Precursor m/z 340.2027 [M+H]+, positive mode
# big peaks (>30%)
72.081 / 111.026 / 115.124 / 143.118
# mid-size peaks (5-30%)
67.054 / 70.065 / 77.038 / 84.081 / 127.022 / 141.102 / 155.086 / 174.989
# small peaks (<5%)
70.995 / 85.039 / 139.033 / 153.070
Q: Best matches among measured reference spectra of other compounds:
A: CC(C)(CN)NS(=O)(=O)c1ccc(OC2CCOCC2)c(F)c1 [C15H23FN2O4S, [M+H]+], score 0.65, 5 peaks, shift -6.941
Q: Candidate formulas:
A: C20H25N3O2 (+2.2 ppm), C13H30N3O5P (+9.2 ppm), C17H26F5N (-9.2 ppm), C10H29N9S2 (-9.8 ppm); 29 CHNOPSFCl formulas within 10 ppm
Q: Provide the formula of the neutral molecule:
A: C20H25N3O2
Q: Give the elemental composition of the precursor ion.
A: C20H26N3O2+
Q: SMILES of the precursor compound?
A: CCN1CCCN(C(=O)NCCc2cccc3ccccc23)CC1=O
Q: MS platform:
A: Bruker timsTOF Pro 2
Q: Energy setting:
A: 40 eV
Q: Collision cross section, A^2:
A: 173.3
